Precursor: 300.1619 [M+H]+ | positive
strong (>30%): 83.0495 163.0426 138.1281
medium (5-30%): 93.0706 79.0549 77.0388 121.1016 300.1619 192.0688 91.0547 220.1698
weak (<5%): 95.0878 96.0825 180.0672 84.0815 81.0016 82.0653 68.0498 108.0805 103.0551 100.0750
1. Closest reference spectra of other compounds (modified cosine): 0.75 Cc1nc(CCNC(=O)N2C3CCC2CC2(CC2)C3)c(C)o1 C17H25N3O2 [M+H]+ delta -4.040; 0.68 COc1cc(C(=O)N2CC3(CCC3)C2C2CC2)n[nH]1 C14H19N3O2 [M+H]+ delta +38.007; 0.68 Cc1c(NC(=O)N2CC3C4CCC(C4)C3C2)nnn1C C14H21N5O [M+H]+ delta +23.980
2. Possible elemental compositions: C13H27F2NS2 (-2.3 ppm), C15H25NO3S (-3.0 ppm), C13H24F3NOS (+5.2 ppm), C8H19F2N7O3 (+9.6 ppm), C12H24ClF2N3O (-9.9 ppm); 24 CHNOPSFCl formulas within 10 ppm
3. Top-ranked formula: C15H25NO3S
4. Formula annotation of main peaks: 192.0688 C7H14NO3S+; 163.0426 C6H11O3S+; 138.1281 C9H16N+; 121.1016 C9H13+; 93.0706 C7H9+; 83.0495 C5H7O+; 79.0549 C6H7+; 77.0388 C6H5+
5. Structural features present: amide, sulfone
6. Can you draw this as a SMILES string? CC(C(=O)N1CC(C2CC2)C1C1CC1)C(C)S(C)(=O)=O
7. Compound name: 1-(2,3-dicyclopropylazetidin-1-yl)-3-methanesulfonyl-2-methylbutan-1-one
8. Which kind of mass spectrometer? Bruker timsTOF Pro 2
9. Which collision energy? 20/40/60 eV combined
10. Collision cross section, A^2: 168.1
